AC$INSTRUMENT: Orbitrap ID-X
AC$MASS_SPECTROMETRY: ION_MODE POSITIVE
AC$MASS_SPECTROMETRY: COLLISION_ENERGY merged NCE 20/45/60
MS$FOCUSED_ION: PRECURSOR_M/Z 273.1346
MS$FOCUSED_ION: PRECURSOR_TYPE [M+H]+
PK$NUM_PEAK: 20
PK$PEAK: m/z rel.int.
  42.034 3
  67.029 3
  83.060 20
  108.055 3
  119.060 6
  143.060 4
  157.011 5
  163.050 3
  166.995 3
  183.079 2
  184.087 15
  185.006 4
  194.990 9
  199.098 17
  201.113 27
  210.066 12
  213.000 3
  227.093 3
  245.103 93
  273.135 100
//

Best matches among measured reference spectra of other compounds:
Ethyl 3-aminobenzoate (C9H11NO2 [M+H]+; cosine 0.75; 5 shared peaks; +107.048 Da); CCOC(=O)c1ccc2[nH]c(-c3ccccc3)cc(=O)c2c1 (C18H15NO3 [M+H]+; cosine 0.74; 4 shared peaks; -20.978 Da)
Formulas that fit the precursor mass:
C14H16N4O2 (0.0 ppm), C9H17ClN8 (+3.1 ppm), C9H19F3N4S (-3.4 ppm), C11H17FN4O3 (-4.2 ppm); 11 CHNOPSFCl formulas within 5 ppm
Which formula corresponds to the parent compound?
C14H16N4O2
What's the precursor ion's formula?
C14H17N4O2+
Structure, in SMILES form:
c1cc(Nc2nc(C)cc(N)n2)ccc1C(=O)OCC
